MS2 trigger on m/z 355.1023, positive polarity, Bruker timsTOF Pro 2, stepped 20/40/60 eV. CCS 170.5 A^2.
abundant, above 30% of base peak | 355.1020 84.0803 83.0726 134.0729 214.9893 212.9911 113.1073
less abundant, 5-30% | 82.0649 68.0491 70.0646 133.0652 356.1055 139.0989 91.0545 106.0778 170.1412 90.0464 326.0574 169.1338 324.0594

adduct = [M+H]+
formula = C16H23BrN2O2
fragments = 134.0729 C9H10O+, 84.0803 C5H10N+, 83.0726 C5H9N+
smiles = C1CN(C(=O)C(C)Oc2ccc(C)cc2Br)CCC1NC
